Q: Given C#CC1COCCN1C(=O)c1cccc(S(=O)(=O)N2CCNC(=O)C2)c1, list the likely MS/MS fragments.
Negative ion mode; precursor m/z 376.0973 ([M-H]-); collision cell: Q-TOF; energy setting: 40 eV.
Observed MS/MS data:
# MZ	Abundance
77.0387	6
121.0287	16
121.0350	2
141.0019	100
163.0184	24
278.0453	3
CCS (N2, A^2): 186.3
